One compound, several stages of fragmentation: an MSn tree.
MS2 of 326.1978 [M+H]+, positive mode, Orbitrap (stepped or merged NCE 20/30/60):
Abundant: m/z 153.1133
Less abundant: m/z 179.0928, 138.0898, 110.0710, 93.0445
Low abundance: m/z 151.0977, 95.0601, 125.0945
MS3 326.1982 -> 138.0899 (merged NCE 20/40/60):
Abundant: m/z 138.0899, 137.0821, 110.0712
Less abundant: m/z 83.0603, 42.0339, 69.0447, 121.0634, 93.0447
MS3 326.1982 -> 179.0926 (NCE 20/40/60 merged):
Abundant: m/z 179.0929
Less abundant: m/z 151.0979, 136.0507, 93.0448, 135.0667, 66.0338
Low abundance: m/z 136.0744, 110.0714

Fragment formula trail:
C18H24N5O+ -(C12H14NO)-> C6H10N4+
C18H24N5O+ -(C10H13N)-> C8H11N4O+
formula: C18H23N5O
smiles: O=C(Nc1cc(C)nnc1N(C)C)NC1Cc2ccccc2C1C
